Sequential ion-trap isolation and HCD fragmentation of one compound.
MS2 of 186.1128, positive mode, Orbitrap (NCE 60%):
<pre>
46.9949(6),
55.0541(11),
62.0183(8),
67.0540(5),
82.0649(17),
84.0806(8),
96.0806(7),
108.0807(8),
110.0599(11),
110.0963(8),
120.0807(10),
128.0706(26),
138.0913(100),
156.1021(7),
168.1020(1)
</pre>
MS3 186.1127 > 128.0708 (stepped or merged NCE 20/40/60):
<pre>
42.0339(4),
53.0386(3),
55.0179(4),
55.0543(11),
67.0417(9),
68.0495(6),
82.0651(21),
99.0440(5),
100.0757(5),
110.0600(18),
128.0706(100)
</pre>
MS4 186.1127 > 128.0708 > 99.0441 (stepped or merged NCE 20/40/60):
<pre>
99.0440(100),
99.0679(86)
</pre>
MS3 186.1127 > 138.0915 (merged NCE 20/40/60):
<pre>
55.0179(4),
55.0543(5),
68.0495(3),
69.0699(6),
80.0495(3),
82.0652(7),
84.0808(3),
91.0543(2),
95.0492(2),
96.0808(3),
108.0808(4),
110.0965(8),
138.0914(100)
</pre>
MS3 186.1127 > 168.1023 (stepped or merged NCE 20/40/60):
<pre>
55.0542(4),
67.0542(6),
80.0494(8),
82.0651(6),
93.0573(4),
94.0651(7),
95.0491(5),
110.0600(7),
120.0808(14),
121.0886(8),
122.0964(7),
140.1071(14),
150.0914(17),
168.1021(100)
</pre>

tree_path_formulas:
C9H16NO3+ -(C3H6O)-> C6H10NO2+ -(CH3N)-> C5H7O2+
C9H16NO3+ -(CH4O2)-> C8H12NO+
C9H16NO3+ -(H2O)-> C9H14NO2+
What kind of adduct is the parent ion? [M+H]+
Assigned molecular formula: C9H15NO3
Library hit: prima-1
Tentative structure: O=C1C2CCN(CC2)C1(CO)CO
